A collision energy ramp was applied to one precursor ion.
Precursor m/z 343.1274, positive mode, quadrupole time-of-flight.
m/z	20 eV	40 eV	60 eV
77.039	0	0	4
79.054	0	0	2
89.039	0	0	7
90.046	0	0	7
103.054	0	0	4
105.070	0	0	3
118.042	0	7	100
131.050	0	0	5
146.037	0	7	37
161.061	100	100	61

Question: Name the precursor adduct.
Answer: [M+H]+
Question: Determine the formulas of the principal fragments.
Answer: 118.042 C8H6O+
Question: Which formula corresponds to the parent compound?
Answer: C16H17F3N2O3
Question: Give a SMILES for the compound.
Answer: COc1ccc2oc(CN3CC(C(N)=O)C(C(F)(F)F)C3)cc2c1
Question: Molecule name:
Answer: (3S,4S)-1-[(5-methoxy-1-benzofuran-2-yl)methyl]-4-(trifluoromethyl)pyrrolidine-3-carboxamide
